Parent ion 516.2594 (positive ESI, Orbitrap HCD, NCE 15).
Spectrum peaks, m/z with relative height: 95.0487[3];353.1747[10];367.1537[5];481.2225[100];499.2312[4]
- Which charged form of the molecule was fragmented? [M+NH4]+
- Molecular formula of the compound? C28H34O8
- Give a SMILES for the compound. CC=CC=CC(O)=C1C(=O)C2(C)C(=O)C(C)(O)C1C(C1(C)OC(=O)C(C)=C1O)C2C(=O)CCC=CC
- Substance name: Dihydrotrichotetronine
- Known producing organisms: Trichoderma citrinoviride
